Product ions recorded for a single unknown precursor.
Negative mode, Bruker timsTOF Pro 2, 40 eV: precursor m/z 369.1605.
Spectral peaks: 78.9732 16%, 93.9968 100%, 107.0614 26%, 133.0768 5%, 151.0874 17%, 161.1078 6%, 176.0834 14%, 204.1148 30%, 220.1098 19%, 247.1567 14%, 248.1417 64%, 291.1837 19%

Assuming [M-H]-, what neutral mass results? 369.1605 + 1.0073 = 370.1678 Da.
71 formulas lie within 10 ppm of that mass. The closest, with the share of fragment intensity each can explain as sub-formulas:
C16H26N4O4S +0.8 ppm, 100%
C15H24FN6O2P -1.2 ppm, 100%
C10H27N8O3PS +3.6 ppm, 96%
Tied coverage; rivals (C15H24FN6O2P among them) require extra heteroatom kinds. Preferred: C16H26N4O4S, +0.8 ppm, RDBE 6.
Working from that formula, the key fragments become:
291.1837 C15H23N4O2-, loss of CH2O2S
248.1417 C13H18N3O2-, loss of C3H7NO2S
247.1567 C13H19N4O-, loss of C3H6O3S
220.1098 C11H14N3O2-, loss of C5H11NO2S
204.1148 C11H14N3O-, loss of C5H11NO3S
151.0874 C8H11N2O-, loss of C8H14N2O3S
107.0614 C6H7N2-, loss of C10H18N2O4S
93.9968 CH4NO2S-, loss of C15H21N3O2
78.9732 HNO2S-, loss of C16H24N3O2
Rough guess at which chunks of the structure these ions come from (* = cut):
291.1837 *N1CCN(C(=O)c2n[nH]c3c2CC(C)OC3C)CC1(C)C
248.1417 *N(CC(*)(C)C)C(=O)c1n[nH]c2c1CC(C)OC2C
151.0874 *c1n[nH]c2c1CC(C)OC2C
93.9968 *N(*)S(C)(=O)=O
Correct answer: CC1Cc2c(C(=O)N3CCN(S(C)(=O)=O)C(C)(C)C3)n[nH]c2C(C)O1 with formula C16H26N4O4S
